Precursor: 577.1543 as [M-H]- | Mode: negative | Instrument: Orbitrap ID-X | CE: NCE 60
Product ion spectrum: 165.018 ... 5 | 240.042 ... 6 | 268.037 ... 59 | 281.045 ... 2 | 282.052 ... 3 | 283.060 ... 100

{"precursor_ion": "C27H29O14-", "fragments": "283.060 C16H11O5-; 268.037 C15H8O5-; 240.042 C14H8O4-", "formula": "C27H30O14", "class": "Phenylpropanoids and polyketides / Flavonoids", "smiles": "OC1COC(OCC2OC(Oc3cc(OC)cc4oc(-c5ccc(O)cc5)cc(=O)c34)C(O)C(O)C2O)C(O)C1O", "name": "Yuankanin", "reported_from": "Daphne pedunculata, Daphne gnidium, Daphne feddei, Daphne esquirolii, among others"}
